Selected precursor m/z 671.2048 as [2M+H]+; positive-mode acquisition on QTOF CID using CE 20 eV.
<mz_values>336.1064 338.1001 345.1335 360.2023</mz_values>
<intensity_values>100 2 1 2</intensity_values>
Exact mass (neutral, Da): 335.0991. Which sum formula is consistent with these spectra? C17H18FNO3S. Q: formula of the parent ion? C34H37F2N2O6S2+.
